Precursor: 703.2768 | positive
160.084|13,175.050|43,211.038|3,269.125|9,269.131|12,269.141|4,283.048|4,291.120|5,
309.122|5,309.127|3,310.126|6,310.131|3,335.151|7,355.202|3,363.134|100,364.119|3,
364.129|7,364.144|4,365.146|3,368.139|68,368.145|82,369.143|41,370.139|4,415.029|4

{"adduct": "[2M+Na]+", "neutral_mass": "340.1423", "formula": "C19H20N2O4", "smiles": "COC(=O)c1ccc(C)c(NC(=O)Cc2ccc(NC(C)=O)cc2)c1", "name": "methyl 3-[2-(4-acetamidophenyl)acetamido]-4-methylbenzoate", "instrument": "Bruker timsTOF Pro 2", "collision_energy": "60 eV", "ccs": "250.7"}
